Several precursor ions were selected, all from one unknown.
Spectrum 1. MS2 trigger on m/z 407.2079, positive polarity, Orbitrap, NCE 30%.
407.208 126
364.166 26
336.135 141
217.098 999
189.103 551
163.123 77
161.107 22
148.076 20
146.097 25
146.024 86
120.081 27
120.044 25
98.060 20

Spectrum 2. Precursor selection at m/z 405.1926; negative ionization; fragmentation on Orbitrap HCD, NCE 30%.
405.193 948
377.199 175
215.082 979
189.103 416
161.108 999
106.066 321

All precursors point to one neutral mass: 406.2006 from 407.2079 as [M+H]+, 406.1999 from 405.1926 as [M-H]-.
1. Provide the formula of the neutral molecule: C23H26N4O3
2. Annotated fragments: from the [M+H]+ precursor, 336.135 C19H18N3O3+; 217.098 C12H13N2O2+; 189.103 C11H13N2O+; 163.123 C10H15N2+; 146.024 C8H4NO2+
3. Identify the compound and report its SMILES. O=C(Nc1ccc(C(=O)N2CCCC2)cc1)C(=O)N1CCN(c2ccccc2)CC1
